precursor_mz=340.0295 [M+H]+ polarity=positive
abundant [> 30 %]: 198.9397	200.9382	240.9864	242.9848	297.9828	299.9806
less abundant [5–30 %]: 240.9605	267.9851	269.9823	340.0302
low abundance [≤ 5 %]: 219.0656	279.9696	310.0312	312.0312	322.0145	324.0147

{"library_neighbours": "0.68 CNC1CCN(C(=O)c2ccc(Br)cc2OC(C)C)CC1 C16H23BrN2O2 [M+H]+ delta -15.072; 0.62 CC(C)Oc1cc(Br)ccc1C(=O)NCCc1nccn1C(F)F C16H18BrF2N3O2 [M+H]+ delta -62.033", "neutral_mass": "339.0219", "formula": "C13H14BrN3O3", "neutral_losses": "C3H6 (propene) to 297.9828", "smiles": "Cc1nonc1NC(=O)c1cc(Br)cc(OC(C)C)c1", "instrument": "Bruker timsTOF Pro 2", "collision_energy": "20 eV", "ccs": "173.1"}
